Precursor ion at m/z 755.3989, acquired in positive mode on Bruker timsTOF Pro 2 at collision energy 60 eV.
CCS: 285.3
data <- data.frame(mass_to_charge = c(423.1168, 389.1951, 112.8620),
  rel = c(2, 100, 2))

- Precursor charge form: [2M+Na]+
- Which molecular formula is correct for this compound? C21H26N4O2
- Double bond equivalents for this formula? 11
